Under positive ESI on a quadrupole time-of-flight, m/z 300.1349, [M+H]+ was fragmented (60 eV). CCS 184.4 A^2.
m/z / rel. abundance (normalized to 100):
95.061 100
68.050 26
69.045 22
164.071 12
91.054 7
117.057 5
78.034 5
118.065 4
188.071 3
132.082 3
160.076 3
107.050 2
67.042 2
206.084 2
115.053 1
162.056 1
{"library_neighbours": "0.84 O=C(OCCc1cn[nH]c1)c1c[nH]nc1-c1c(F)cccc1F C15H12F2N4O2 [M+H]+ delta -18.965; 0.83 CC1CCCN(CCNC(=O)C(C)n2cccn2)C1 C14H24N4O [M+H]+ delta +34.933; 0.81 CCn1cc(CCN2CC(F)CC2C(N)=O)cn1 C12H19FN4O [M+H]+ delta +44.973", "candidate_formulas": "C11H20F3N3OS (-1.0 ppm), C10H23Cl2N5O (-1.1 ppm), C8H19ClFN7O2 (+1.2 ppm), C16H17N3O3 (+2.1 ppm), C11H23F2N3S2 (-8.4 ppm); 31 CHNOPSFCl formulas within 10 ppm", "formula": "C16H17N3O3", "rdbe": "10", "smiles": "CN1C(=O)CCc2cc(C(=O)OCCc3cn[nH]c3)ccc21"}
